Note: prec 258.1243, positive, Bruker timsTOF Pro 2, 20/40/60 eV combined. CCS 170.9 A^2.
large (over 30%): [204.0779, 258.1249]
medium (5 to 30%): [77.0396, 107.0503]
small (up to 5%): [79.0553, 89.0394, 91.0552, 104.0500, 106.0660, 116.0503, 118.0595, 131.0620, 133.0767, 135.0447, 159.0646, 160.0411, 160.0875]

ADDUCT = [M+H]+
FORMULA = C14H15N3O2
SMILES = c1(C(=O)OC2CCC2)ccc(-n2cncn2)c(C)c1
